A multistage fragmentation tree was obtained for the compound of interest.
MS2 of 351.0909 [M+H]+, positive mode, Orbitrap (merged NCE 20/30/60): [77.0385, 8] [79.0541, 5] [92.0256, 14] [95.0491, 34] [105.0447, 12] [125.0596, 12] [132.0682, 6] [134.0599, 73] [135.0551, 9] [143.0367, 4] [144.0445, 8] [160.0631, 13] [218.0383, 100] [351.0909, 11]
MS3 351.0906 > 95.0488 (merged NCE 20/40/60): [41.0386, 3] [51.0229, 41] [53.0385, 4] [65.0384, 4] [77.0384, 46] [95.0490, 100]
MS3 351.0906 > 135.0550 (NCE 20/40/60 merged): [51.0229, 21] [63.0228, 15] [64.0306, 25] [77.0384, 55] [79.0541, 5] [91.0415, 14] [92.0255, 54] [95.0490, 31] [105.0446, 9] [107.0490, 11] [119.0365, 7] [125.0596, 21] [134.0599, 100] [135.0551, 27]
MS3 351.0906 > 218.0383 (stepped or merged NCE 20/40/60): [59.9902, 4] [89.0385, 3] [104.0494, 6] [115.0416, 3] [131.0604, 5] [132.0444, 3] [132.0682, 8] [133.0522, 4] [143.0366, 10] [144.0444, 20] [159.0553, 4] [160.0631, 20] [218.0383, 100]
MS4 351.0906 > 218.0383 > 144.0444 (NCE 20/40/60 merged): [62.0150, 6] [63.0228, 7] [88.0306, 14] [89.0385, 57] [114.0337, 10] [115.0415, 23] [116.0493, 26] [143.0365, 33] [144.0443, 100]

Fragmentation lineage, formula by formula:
C18H15N4O2S+ -(C12H8N4OS)-> C6H7O+
C18H15N4O2S+ -(C8H7NO)-> C10H8N3OS+
Proposed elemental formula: C18H14N4O2S. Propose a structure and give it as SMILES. COc1ccc(C2Nn3c(nnc3-c3cc4ccccc4o3)S2)cc1.
